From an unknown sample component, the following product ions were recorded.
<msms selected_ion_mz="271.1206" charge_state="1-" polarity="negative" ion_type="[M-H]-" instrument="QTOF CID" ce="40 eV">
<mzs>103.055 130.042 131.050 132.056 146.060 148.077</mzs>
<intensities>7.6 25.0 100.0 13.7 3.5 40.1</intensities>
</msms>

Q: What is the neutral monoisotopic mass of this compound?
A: 272.1273
Q: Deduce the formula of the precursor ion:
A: C14H15N4O2-
Q: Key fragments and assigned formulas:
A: 148.077 C9H10NO-, 146.060 C9H8NO-, 131.050 C9H7O-, 103.055 C8H7-
Q: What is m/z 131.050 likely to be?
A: C9H7O-
Q: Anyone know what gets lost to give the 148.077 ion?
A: C5H5N3O
Q: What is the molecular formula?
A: C14H16N4O2
Q: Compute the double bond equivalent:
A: 9
Q: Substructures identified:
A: phenol, urea, benzene ring, pyrazole
Q: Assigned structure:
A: Cn1cc(NC(=O)NC2CCc3c(O)cccc32)cn1
